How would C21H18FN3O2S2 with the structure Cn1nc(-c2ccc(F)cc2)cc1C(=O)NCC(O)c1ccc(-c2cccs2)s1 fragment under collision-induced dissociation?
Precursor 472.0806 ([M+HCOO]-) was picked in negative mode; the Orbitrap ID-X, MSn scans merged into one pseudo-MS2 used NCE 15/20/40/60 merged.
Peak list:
# dominant
84.0089 164.9835 260.0835 426.0743
# intermediate
41.9983 54.0347 56.9802 175.0675
# minor
100.0193 120.0254
